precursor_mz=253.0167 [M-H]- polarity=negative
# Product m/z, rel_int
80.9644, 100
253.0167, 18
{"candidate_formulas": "C13H7N2O2P (-2.1 ppm), C9H7ClF4N2 (+2.3 ppm), C11H10O5S (-3.6 ppm), C5H9F3O8 (-3.8 ppm), C9H4F2N4O3 (-4.6 ppm); 15 CHNOPSFCl formulas within 5 ppm", "formula": "C11H10O5S", "class": "Naphthoquinones", "name": "Menadione bisulfite", "smiles": "CC1(S(=O)(=O)O)CC(=O)c2ccccc2C1=O", "instrument": "Orbitrap ID-X", "collision_energy": "NCE 15"}
